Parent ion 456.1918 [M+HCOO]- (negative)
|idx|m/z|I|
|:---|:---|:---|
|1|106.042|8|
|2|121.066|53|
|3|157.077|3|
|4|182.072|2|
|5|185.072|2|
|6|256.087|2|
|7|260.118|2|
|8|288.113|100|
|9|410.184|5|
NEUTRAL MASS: 411.1947
CANDIDATE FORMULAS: C17H31ClFN3O5 (-0.1 ppm), C19H22FN9O (+1.1 ppm), C26H25N3O2 (-2.6 ppm), C10H28ClF2N9O4 (+3.7 ppm), C21H28F3N3S (-4.9 ppm); 45 CHNOPSFCl formulas within 5 ppm
FORMULA: C26H25N3O2
CLASS: Quinolines and derivatives / Aminoquinolines and derivatives
GROUPS: amide; benzene ring; pyridine
SMILES: CCc1ccc(OCc2ccccc2C(=O)Nc2ccc3nc(C)cc(N)c3c2)cc1
INSTRUMENT: Orbitrap ID-X, MSn scans merged into one pseudo-MS2
COLLISION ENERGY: stepped or merged NCE 15/20/40/60
